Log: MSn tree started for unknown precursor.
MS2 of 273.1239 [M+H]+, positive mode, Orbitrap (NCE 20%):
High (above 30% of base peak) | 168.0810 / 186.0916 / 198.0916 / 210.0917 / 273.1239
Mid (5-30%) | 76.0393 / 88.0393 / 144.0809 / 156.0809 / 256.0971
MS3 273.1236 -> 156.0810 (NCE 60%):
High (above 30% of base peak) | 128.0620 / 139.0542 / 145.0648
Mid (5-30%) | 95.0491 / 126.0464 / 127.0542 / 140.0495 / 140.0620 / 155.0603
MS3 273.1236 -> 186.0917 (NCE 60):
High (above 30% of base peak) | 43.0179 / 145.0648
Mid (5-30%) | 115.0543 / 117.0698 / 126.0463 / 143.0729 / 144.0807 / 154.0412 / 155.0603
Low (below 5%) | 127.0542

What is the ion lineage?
C15H17N2O3+ -(C4H7NO3)-> C11H10N+
C15H17N2O3+ -(C3H5NO2)-> C12H12NO+
formula: C15H16N2O3
smiles: N(CC(N)C(=O)O)c1ccc2cc(C(C)=O)ccc2c1
name: L-ANAP
